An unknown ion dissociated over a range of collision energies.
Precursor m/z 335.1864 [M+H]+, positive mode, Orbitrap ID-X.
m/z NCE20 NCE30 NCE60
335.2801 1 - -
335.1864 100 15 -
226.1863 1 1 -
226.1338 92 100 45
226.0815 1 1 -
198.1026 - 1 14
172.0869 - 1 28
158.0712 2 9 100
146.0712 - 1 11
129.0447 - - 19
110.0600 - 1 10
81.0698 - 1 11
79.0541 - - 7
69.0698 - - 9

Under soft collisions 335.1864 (C20H23N4O+) leads; under hard collisions 158.0712 (C9H8N3+) leads.
fragments: 226.1338 C14H16N3+, 198.1026 C12H12N3+, 172.0869 C10H10N3+, 158.0712 C9H8N3+, 146.0712 C8H8N3+, 129.0447 C8H5N2+, 81.0698 C6H9+
formula: C20H22N4O
smiles: N1(c2ncnc3ccccc23)CCC(COc2ncccc2C)CC1
